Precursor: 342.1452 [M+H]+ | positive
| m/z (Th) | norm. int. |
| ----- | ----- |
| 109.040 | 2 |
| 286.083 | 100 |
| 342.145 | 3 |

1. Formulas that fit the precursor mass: C18H19N3O4 (+1.1 ppm), C14H26F2NO2PS (-3.1 ppm), C16H24FN3S2 (-4.8 ppm), C13H28ClN3OS2 (+5.0 ppm); 56 CHNOPSFCl formulas within 10 ppm
2. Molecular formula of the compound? C18H19N3O4
3. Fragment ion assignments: 286.083 C14H12N3O4+
4. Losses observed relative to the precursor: C4H8 (butene) to 286.083
5. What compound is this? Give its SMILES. CC(C)(C)n1cc(C(=O)Nc2ccc3oc(C(=O)O)cc3c2)c(C)n1
6. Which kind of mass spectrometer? Bruker timsTOF Pro 2
7. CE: 20 eV
8. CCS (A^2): 186.8
